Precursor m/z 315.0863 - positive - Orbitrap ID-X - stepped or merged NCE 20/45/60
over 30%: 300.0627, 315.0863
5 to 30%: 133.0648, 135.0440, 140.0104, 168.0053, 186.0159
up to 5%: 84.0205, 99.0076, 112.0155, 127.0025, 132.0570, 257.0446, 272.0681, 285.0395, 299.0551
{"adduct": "[M+H]+", "precursor_ion": "C17H15O6+", "fragments": "300.0627 C16H12O6+, 257.0446 C14H9O5+, 135.0440 C8H7O2+", "formula": "C17H14O6", "rdbe": "11", "class": "Phenylpropanoids and polyketides / Flavonoids", "np_class": "Shikimates and Phenylpropanoids / Flavonoids", "smiles": "COc1ccc(-c2cc(=O)c3c(O)c(OC)c(O)cc3o2)cc1", "name": "Pectolinarigenin"}
